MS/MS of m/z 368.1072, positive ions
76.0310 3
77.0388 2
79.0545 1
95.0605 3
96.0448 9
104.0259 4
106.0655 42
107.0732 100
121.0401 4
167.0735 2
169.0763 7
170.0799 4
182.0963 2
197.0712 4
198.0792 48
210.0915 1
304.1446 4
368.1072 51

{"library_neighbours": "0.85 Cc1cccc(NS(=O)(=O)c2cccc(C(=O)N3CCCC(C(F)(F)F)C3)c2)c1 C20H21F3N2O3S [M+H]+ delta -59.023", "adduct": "[M+H]+", "candidate_formulas": "C19H17N3O3S (+2.3 ppm), C9H21ClF2N5O4P (+3.1 ppm), C20H18NO4P (+7.0 ppm), C18H16F3NO4 (-8.8 ppm); 117 CHNOPSFCl formulas within 10 ppm", "formula": "C19H17N3O3S", "diagnostic_ions": "77.0388 = phenyl", "smiles": "Cc1ccc(NS(=O)(=O)c2cccc(C(=O)Nc3cccnc3)c2)cc1", "instrument": "Bruker timsTOF Pro 2", "collision_energy": "20/40/60 eV combined", "ccs": "191.5"}
